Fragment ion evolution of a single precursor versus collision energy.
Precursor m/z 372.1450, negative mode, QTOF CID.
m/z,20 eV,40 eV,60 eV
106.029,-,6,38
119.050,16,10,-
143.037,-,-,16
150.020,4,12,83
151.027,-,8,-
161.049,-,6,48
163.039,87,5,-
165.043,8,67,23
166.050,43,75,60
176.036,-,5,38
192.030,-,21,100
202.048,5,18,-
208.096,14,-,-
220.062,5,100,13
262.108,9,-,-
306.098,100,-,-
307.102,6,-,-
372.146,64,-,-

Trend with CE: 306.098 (C15H16NO6-) dominant early, 192.030 (C9H6NO4-) dominant late.
- The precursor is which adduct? [M-H]-
- What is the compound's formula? C20H23NO6
- Molecular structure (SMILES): COC(=O)c1ccc(OC(C)C)c(NC(=O)C2C3C=CC(C3)C2C(=O)O)c1
